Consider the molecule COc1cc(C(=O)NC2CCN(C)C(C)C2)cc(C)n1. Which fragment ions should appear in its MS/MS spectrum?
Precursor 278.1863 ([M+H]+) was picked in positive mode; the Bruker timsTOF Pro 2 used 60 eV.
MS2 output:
>30%: m/z 112.1133; 122.0607; 108.0449
5-30%: m/z 84.0820; 135.0565; 110.0968; 150.0552; 92.0502
